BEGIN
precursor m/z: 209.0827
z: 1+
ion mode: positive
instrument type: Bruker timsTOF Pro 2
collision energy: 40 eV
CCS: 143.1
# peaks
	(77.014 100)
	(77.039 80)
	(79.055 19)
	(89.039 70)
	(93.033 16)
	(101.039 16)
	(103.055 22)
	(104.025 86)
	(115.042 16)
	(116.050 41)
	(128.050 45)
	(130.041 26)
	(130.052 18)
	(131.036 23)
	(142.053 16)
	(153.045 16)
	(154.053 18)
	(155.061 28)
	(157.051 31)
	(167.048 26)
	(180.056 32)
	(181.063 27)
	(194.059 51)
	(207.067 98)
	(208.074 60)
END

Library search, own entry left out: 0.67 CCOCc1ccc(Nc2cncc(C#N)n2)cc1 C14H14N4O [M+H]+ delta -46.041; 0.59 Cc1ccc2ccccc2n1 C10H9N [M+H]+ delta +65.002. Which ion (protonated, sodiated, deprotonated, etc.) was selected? [M+H-CH3OH]+. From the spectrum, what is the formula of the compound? C13H12N4O. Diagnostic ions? 77.039 = phenyl. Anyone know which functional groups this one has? methoxy; aniline nitrogen; nitrile; benzene ring. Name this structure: 6-{[3-(methoxymethyl)phenyl]amino}pyrazine-2-carbonitrile. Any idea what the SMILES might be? COCc1cccc(Nc2cncc(C#N)n2)c1.
